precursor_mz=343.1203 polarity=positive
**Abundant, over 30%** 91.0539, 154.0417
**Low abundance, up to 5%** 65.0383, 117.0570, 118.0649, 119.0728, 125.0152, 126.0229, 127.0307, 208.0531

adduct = [M+H]+
formula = C19H19ClN2O2
fragments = 154.0417 C8H9ClN+, 91.0539 C7H7+
smiles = Cc1c(Cl)cccc1N1CC(C(=O)NCc2ccccc2)CC1=O
instrument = Orbitrap ID-X
collision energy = 60% (normalized)
